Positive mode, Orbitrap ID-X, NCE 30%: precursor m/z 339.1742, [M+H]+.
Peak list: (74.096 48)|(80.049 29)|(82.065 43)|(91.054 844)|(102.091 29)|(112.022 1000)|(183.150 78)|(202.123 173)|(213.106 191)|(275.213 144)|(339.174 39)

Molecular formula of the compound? C17H26N2O3S. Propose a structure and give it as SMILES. CCN(CC)C(=O)C1CCN(S(=O)(=O)Cc2ccccc2)CC1.
